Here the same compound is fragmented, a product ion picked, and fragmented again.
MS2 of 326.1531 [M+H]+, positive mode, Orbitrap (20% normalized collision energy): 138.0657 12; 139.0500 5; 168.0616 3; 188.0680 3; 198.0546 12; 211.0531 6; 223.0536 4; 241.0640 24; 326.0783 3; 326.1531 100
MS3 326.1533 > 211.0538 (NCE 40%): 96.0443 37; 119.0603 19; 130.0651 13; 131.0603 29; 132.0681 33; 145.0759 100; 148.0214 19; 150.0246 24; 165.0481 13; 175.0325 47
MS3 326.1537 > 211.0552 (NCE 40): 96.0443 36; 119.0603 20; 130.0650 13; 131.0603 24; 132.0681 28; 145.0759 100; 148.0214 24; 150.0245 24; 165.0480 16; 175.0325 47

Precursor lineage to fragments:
C15H24N3O3S+ -(C6H13NO)-> C9H11N2O2S+
C15H24N3O3S+ -(C6H13NO)-> C9H11N2O2S+
Top-ranked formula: C15H23N3O3S
What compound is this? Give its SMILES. O=S(=O)(c1cccnc1N1CCC(CO)C1)N1CCCCC1
